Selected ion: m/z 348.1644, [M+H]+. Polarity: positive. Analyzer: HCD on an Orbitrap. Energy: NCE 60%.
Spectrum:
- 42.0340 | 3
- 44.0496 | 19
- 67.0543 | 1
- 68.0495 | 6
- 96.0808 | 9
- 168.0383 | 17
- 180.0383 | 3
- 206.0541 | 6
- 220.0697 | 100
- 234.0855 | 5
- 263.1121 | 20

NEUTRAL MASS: 347.1569
PRECURSOR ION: C14H21F3N5O2+
FRAGMENTS: 263.1121 C10H14F3N4O+, 220.0697 C8H9F3N3O+, 168.0383 C4H5F3N3O+, 96.0808 C6H10N+, 44.0496 C2H6N+
FORMULA: C14H20F3N5O2
RDBE: 6
GROUPS: amide, tertiary amine, piperidine, trifluoromethyl
SMILES: c1(C(F)(F)F)nn(C2CCN(CC(=O)NC3CC3)CC2)c(=O)n1C
